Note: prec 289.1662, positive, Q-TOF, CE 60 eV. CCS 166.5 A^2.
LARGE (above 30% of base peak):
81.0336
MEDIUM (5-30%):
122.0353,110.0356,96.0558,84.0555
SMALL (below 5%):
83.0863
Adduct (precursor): [M+H]+
Monoisotopic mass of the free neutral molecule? 288.1586
Formulas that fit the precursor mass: C15H20N4O2 (+1.0 ppm), C13H25N2O3P (-4.7 ppm), C8H17FN10O (+6.4 ppm); 15 CHNOPSFCl formulas within 10 ppm
What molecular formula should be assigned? C15H20N4O2
What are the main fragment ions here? 110.0356 C4H4N3O+; 96.0558 C4H6N3+; 81.0336 C5H5O+
Best-matching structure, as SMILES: O=C(NCc1ccoc1)Nc1ccnn1C1CCCCC1
Identify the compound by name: 1-(1-cyclohexyl-1H-pyrazol-5-yl)-3-[(furan-3-yl)methyl]urea
